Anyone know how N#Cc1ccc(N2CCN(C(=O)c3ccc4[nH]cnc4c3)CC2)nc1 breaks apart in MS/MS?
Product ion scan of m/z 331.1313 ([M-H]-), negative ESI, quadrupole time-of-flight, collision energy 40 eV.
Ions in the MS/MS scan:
strong (>30%): 116.039 186.067 187.099 331.133
medium (5-30%): 117.047 118.042 144.056 145.040 159.056
weak (<5%): 115.031 131.048 142.040 143.062 156.057 171.042
CCS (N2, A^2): 188.0
